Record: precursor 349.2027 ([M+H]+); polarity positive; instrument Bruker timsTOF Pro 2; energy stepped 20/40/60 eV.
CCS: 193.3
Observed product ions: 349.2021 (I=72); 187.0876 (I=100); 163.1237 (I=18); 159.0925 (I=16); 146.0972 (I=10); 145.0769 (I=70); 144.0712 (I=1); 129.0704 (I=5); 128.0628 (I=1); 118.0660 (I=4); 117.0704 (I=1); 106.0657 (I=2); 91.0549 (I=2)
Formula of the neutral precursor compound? C21H24N4O. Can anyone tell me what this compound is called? 1-[(3S,4R)-3-amino-4-phenylpyrrolidin-1-yl]-3-(4-methyl-1H-1,3-benzodiazol-2-yl)propan-1-one. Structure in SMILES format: Cc1cccc2[nH]c(CCC(=O)N3CC(N)C(c4ccccc4)C3)nc12.
